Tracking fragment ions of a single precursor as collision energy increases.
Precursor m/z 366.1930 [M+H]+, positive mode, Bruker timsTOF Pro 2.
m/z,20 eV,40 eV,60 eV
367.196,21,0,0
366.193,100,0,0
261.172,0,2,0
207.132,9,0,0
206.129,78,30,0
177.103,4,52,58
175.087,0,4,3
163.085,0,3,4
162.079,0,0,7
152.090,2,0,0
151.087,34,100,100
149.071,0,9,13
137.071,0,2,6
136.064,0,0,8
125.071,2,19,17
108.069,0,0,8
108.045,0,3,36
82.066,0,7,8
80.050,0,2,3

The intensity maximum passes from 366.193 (C20H24N5O2+) at low energy to 151.087 (C8H11N2O+) at high energy.
Fragments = 206.129 C11H16N3O+, 177.103 C10H13N2O+, 151.087 C8H11N2O+, 149.071 C8H9N2O+, 125.071 C6H9N2O+, 108.045 C6H6NO+
Formula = C20H23N5O2
Smiles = n1ccc(OC)cc1N1CCN(Cc2nc3ccccc3c(=O)n2C)CC1
